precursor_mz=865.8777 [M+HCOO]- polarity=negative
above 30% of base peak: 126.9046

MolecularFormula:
C19H26I3N3O9
Exercise: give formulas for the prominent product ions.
126.9046 I-
What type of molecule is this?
Anilides
Structure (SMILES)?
CC(=O)N(CC(O)CO)c1c(I)c(C(=O)NCC(O)CO)c(I)c(C(=O)NCC(O)CO)c1I
What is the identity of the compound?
iohexol
Which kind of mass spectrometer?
Orbitrap ID-X, MSn scans merged into one pseudo-MS2
Energy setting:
NCE 15/20/40/60 merged
